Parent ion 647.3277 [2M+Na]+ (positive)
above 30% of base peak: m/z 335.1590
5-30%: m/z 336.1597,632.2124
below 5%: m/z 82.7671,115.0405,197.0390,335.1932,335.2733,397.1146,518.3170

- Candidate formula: C16H20N6O
- Propose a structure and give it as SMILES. O=C(c1cc[nH]n1)N1CC(c2nc(C3CC3)n[nH]2)C(C2CC2)C1
- Instrument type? Bruker timsTOF Pro 2
- Collision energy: 40 eV
- CCS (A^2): 223.3
